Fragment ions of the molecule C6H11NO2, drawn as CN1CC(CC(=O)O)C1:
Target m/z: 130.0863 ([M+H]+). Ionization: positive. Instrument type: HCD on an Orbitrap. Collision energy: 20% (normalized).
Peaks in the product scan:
strong (>30%): 130.0861 [C6H12NO2+] 112.0755 [C6H10NO+] 44.0493 [C2H6N+]
medium (5-30%): 99.0438 [C5H7O2+] 84.0805 [C5H10N+] 55.0540 [C4H7+]
weak (<5%): 83.0489 [C5H7O+] 82.0649 [C5H8N+] 71.0489 [C4H7O+] 55.0177 [C3H3O+]
